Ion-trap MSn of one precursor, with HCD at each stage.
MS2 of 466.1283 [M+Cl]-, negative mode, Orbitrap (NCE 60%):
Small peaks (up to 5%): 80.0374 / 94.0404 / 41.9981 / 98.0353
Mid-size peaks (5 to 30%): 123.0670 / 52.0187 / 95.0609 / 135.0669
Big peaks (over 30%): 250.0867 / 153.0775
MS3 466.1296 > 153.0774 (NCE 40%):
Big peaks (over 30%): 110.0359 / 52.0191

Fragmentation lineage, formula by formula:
C23H21ClN5O4- -(C17H12ClNO3)-> C6H9N4O-
formula	C23H21N5O4
smiles	COC(=O)c1cccc(C#Cc2cccc(NC(=O)N3CCn4nnc(CO)c4C3)c2)c1
